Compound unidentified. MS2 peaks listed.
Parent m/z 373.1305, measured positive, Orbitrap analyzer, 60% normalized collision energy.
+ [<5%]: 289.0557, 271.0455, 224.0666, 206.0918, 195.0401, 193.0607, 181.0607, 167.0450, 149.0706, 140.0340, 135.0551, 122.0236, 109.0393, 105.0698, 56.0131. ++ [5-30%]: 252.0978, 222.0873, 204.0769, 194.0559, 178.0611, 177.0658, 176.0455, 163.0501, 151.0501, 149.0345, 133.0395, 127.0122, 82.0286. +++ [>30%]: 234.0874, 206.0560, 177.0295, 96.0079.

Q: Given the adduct [M+H]+, what is the neutral mass? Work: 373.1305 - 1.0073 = 372.1232 Da.
61 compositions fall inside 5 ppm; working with C18H17FN4O4 (-0.4 ppm; RDBE 12).
Product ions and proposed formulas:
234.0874 C11H12N3O3+, loss of C7H6FNO
222.0873 C10H12N3O3+, loss of C8H6FNO
206.0560 C9H8N3O3+, loss of C9H10FNO
204.0769 C10H10N3O2+, loss of C8H8FNO2
194.0559 C8H8N3O3+, loss of C10H10FNO
178.0611 C8H8N3O2+, loss of C10H10FNO2
177.0295 C8H5N2O3+, loss of C10H13FN2O
176.0455 C8H6N3O2+, loss of C10H12FNO2
Substructure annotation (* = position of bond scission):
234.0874 *Cn1c(=O)c2c(OCC)ccnc2n(C)c1=O
222.0873 *n1c(=O)c2c(OCC)ccnc2n(C)c1=O
194.0559 *Oc1ccnc2c1c(=O)n(*)c(=O)n2C
178.0611 *c1ccnc2c1c(=O)n(*)c(=O)n2C
Answer: C18H17FN4O4, CCOc1ccnc2c1c(=O)n(CC(=O)Nc1ccccc1F)c(=O)n2C
